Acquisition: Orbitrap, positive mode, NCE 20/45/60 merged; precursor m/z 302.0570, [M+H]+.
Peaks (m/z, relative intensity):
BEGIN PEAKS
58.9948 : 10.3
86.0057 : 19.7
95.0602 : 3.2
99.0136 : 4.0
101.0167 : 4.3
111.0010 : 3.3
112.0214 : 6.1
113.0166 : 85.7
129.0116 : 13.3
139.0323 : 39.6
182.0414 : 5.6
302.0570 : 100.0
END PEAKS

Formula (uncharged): C12H10F3N3OS
SMILES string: FC(F)(F)c1cc(OC2CN(c3nccs3)C2)ccn1
